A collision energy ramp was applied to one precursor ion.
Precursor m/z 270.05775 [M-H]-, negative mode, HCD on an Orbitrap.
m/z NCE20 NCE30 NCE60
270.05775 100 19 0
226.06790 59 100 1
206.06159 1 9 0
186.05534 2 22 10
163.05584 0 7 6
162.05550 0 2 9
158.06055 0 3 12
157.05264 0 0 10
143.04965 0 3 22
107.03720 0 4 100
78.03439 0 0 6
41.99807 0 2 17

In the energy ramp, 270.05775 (C12H10F2NO4-) starts as the base peak and 107.03720 (C6H5NO-) ends as it.
1. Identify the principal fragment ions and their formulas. 226.06790 C11H10F2NO2-; 186.05534 C11H8NO2-; 158.06055 C10H8NO-; 107.03720 C6H5NO-; 41.99807 CNO-
2. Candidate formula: C12H11F2NO4
3. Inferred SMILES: O=C(O)c1cc(NC(=O)C2CC(F)(F)C2)ccc1O
4. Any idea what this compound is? 5-(3,3-difluorocyclobutaneamido)-2-hydroxybenzoic acid
